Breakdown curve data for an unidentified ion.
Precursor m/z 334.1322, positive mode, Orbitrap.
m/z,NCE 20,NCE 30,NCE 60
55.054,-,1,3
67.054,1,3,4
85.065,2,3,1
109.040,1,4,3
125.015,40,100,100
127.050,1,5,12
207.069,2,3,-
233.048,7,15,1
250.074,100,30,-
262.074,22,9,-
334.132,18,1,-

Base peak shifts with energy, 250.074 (C12H13ClN3O+) first, then 125.015 (C7H6Cl+) at the top of the ramp.
1. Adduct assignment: [M+H]+
2. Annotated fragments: 262.074 C13H13ClN3O+, 250.074 C12H13ClN3O+, 233.048 C12H10ClN2O+, 125.015 C7H6Cl+
3. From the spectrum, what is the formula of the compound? C17H20ClN3O2
4. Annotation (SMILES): Cc1cc(C(=O)NCc2ccccc2Cl)n(C2CCOCC2)n1
